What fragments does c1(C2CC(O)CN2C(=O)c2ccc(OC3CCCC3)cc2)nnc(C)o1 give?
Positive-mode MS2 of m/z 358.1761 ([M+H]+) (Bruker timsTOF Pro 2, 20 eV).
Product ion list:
- 68.050 = 10 [C4H6N+]
- 121.029 = 32 [C7H5O2+]
- 189.092 = 100 [C12H13O2+]
- 358.176 = 7 [C19H24N3O4+]
Collision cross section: 192.8
